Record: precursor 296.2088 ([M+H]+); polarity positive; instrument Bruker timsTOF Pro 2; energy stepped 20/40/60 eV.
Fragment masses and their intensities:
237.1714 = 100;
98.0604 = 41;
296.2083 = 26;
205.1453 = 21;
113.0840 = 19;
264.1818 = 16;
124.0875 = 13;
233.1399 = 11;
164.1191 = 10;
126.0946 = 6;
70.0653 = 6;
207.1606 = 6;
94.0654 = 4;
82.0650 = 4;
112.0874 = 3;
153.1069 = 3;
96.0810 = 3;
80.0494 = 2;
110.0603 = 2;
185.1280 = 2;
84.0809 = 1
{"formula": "C14H25N5O2", "smiles": "O(C)CC1(C(=O)NC)CCCN1Cc1n[nH]c(C(C)C)n1", "name": "2-(methoxymethyl)-N-methyl-1-{[5-(propan-2-yl)-1H-1,2,4-triazol-3-yl]methyl}pyrrolidine-2-carboxamide"}
